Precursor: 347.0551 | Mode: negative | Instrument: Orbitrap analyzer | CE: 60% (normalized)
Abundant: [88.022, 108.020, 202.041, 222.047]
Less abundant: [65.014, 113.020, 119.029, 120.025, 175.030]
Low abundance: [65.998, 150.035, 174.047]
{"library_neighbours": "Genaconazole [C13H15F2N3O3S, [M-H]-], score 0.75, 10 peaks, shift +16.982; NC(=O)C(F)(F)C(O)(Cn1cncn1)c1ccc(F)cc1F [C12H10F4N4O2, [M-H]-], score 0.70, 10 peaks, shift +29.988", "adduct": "[M+Cl]-", "formula": "C13H14F2N4OS", "fragments": "174.047 C9H5FN3-, 65.014 C3HN2-", "smiles": "CC(C(N)=S)C(O)(Cn1cncn1)c1cc(F)ccc1F"}
